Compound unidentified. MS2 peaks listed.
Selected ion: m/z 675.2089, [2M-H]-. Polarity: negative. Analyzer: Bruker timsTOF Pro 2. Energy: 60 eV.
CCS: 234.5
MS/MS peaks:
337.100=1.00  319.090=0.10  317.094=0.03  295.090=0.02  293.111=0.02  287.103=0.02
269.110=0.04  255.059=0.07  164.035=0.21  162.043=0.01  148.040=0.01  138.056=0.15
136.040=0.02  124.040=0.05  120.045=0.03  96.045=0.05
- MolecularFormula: C16H16F2N2O4
- Predicted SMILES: Cc1cc(O)cc(=O)n1CC(=O)NCc1cccc(OC(F)F)c1
